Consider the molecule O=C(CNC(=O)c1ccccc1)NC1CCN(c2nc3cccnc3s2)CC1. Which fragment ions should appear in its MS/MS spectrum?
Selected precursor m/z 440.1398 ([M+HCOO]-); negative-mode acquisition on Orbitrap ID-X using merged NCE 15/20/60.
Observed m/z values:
ProductMz: 41.9979,44.9976,116.0496,120.0444,132.0444,134.0601,135.0012,149.0040,150.0119,160.0391,176.0702,177.0656,190.0858,231.1121,233.0848,394.1326
Relative: 6,5,13,2,3,6,3,2,33,39,4,3,2,11,5,100
label: CNO-,-,C8H6N-,C7H6NO-,C8H6NO-,C8H8NO-,C6H3N2S-,-,C6H4N3S-,-,-,-,-,-,-,C20H20N5O2S-
